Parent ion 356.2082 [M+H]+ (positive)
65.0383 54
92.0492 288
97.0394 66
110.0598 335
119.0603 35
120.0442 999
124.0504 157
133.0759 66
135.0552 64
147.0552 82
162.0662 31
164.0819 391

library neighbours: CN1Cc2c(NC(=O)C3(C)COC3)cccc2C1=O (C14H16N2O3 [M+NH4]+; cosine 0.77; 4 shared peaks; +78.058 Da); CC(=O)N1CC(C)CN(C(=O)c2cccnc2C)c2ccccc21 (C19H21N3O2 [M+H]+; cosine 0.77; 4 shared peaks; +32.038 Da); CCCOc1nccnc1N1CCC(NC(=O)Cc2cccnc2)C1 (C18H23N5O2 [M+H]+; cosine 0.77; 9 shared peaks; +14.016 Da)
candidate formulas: C10H27FN9O2P (0.0 ppm), C19H25N5O2 (+0.3 ppm), C19H33NOS2 (+1.6 ppm), C14H26ClN9 (+2.7 ppm); 17 CHNOPSFCl formulas within 5 ppm
formula: C19H25N5O2
precursor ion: C19H26N5O2+
fragments: 164.0819 C8H10N3O+, 120.0442 C7H6NO+, 110.0598 C6H8NO+
rdbe: 10
smiles: CCCOc1nccnc1N1CCC(N(C)C(=O)c2ccc(C)nc2)C1
name: N,6-DIMETHYL-N-[1-(3-PROPOXYPYRAZIN-2-YL)PYRROLIDIN-3-YL]PYRIDINE-3-CARBOXAMIDE
instrument: Orbitrap ID-X
collision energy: 60% (normalized)
